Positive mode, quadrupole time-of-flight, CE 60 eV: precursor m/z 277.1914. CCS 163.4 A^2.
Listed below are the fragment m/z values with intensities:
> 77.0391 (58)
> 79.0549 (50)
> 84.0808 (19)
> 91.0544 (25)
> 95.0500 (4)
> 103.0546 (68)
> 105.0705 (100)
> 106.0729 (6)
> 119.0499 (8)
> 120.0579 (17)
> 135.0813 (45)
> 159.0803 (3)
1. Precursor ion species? [M+H]+
2. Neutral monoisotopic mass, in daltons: 276.1838
3. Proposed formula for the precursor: C16H25N2O2+
4. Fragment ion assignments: 135.0813 C9H11O+; 120.0579 C8H8O+; 105.0705 C8H9+; 103.0546 C8H7+; 91.0544 C7H7+; 84.0808 C5H10N+; 79.0549 C6H7+; 77.0391 C6H5+
5. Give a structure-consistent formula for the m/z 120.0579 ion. C8H8O+
6. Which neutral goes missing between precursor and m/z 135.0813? C7H14N2O
7. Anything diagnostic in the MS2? 91.0544 = benzyl/tropylium; 77.0391 = phenyl
8. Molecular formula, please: C16H24N2O2
9. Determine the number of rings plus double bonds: 6
10. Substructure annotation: amide; methoxy; primary amine; benzene ring
11. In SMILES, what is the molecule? COc1ccccc1CCN(C)C(=O)C1CCC(N)C1
